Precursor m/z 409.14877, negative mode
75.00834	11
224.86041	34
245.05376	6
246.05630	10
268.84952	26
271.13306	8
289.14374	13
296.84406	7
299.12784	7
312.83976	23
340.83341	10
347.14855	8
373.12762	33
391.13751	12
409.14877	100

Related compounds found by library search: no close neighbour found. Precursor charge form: [M-H]-. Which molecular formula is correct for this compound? C20H26O9. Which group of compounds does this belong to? Terpene lactones. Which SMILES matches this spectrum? CC1=CC(=O)C(O)C2(C)C1CC1OC(=O)C(O)C3(O)C4(C)OCC13C2C(O)C4O. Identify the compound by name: Bruceine D. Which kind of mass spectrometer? Orbitrap ID-X. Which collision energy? merged NCE 20/30/60.
